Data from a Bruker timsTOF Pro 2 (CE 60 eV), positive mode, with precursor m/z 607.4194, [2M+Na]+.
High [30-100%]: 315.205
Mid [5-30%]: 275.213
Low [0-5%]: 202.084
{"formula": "C17H28N2O2", "smiles": "CC(C)CC(CO)N(C)C(=O)c1cccn1C1CCCC1"}
